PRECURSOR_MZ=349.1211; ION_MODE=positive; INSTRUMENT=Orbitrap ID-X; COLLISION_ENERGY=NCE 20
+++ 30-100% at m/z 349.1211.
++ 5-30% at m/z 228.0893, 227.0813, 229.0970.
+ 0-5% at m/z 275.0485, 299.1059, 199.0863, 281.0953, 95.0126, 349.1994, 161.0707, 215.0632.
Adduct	[M+H]+
Formula	C17H20N2O4S
Smiles	CC(C)CS(=O)(=O)Nc1ccc2c(c1)N(C(=O)c1ccco1)CC2
